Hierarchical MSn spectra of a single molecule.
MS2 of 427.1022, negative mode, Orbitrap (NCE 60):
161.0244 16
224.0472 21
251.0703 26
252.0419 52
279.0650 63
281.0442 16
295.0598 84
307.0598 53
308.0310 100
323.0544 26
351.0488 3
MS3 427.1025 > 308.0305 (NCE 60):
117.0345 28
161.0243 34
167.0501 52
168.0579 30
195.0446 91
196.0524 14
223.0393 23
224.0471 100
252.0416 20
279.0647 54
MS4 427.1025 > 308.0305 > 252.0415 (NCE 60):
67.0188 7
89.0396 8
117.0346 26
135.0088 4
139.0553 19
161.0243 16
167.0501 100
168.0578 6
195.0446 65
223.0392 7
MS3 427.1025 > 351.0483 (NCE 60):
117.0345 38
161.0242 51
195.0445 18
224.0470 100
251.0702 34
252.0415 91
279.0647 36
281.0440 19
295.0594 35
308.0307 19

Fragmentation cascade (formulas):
C22H19O9- -(C5H11O3)-> C17H8O6- -(C2O2)-> C15H8O4-
C22H19O9- -(C3H8O2)-> C19H11O7-
Q: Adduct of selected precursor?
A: [M-H]-
Q: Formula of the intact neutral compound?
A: C22H20O9
Q: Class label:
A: 1-benzopyrans
Q: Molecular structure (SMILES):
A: CC(C)(O)CC(O)c1ccc(O)c2c(=O)c3c(O)c4c(cc3oc12)OC1OC=CC41O
